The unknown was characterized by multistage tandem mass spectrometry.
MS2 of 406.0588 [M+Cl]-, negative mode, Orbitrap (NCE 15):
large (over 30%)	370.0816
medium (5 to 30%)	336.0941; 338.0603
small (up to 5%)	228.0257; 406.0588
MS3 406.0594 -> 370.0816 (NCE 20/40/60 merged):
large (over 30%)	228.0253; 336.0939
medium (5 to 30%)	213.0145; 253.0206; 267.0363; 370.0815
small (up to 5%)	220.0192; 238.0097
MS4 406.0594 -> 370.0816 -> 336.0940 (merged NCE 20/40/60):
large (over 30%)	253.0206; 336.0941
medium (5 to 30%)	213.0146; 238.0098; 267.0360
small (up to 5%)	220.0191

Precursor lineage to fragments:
C14H15ClF6N3S- -(ClH)-> C14H14F6N3S- -(H2S)-> C14H12F6N3-
What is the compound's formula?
C14H15F6N3S
Give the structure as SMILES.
C(=S)(NCC1CCCN1)Nc1cc(C(F)(F)F)cc(C(F)(F)F)c1
